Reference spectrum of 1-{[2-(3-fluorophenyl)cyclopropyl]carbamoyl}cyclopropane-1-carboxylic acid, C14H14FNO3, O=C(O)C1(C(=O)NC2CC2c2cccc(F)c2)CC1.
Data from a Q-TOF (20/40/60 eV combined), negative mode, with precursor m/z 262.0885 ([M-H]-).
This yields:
75.0246 3 C6H3-
84.0462 57 C4H6NO-
95.0303 7 C6H4F-
101.0402 5 C8H5-
109.0462 4 C7H6F-
121.0456 3 C8H6F-
133.0452 5 C9H6F-
148.0566 5 C9H7FN-
150.0722 12 C9H9FN-
191.0881 8
218.0995 100 C13H13FNO-
262.0891 21 C14H13FNO3-
CCS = 166.4
